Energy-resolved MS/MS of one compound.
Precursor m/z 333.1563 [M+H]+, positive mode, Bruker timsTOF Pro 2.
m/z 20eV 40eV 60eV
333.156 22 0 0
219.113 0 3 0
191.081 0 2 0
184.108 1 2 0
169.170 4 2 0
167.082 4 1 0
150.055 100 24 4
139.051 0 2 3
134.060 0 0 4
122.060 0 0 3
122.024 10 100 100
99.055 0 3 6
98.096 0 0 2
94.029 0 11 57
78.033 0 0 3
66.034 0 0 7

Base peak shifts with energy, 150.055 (C8H8NO2+) first, then 122.024 (C6H4NO2+) at the top of the ramp.
Write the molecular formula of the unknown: C16H20N4O4. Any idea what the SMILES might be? c1cc(C(=O)NC2COCC2Oc2cnn(C)c2)cnc1OCC.
